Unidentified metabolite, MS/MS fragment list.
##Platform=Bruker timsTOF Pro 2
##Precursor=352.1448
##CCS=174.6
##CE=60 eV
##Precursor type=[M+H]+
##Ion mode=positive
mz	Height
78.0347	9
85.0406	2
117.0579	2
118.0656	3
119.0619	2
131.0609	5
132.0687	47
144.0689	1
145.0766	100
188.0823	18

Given [M+H]+, one obtains M = 352.1448 - 1.0073 = 351.1375 Da.
Elemental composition C15H21N5O3S (+2.9 ppm, RDBE 8), picked from 65 formulas within 10 ppm.
Assigned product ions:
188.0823 C10H10N3O+, loss of C5H12N2O2S
145.0766 C9H9N2+, loss of C6H13N3O3S
132.0687 C8H8N2+, loss of C7H14N3O3S
131.0609 C8H7N2+, loss of C7H15N3O3S
78.0347 C5H4N+, loss of C10H18N4O3S
Parts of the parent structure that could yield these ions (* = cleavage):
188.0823 *C(=O)NCCc1cn2ccccc2n1
145.0766 *CCc1cn2ccccc2n1
132.0687 *Cc1cn2ccccc2n1
131.0609 *Cc1cn2ccccc2n1
What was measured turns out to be CS(=O)(=O)NC1CCN(C(=O)NCCc2cn3ccccc3n2)C1, i.e. C15H21N5O3S.
